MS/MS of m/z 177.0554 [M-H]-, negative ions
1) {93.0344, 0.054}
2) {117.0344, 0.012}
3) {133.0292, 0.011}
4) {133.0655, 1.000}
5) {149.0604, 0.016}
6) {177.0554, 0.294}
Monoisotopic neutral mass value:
178.0630
Possible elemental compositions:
C8H12F2S (-0.6 ppm), C10H10O3 (-1.8 ppm), C5H11ClN4O (+3.0 ppm)
Which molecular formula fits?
C10H10O3
Substructure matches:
carboxylic acid; benzene ring
Molecular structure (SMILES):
c1cccc2c1C(C)C(C(=O)O)O2
MS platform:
Orbitrap ID-X, MSn scans merged into one pseudo-MS2
Collision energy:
merged NCE 20/30/40/60
